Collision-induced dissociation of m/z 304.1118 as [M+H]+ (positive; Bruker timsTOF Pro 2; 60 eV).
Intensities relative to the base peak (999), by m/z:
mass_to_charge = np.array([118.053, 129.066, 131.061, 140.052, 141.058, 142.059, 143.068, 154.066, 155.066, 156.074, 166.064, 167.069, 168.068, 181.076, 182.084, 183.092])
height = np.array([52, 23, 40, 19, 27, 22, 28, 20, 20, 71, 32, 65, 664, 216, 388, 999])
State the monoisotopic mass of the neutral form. 303.1041. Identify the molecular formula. C15H17N3O2S. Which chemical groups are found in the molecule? sulfonamide; benzene ring; pyridine. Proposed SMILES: C(c1cccc(-c2ncccc2N)c1)N1CCCS1(=O)=O.
